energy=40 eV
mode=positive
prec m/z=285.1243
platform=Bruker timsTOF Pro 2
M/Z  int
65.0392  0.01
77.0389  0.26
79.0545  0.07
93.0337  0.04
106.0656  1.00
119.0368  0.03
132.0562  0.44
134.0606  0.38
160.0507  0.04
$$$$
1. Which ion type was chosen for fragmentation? [M+H]+
2. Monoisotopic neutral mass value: 284.1161
3. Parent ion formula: C16H17N2O3+
4. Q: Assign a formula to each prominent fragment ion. 134.0606 C8H8NO+; 106.0656 C7H8N+; 93.0337 C6H5O+; 79.0545 C6H7+; 77.0389 C6H5+
5. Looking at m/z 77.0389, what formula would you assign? C6H5+
6. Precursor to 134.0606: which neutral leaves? C8H9NO2
7. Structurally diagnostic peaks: 77.0389 = phenyl
8. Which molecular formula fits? C16H16N2O3
9. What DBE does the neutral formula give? 10
10. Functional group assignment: amide, carbamate, benzene ring
11. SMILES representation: O(C(=O)N(C)c1ccccc1)c1ccc(NC(C)=O)cc1
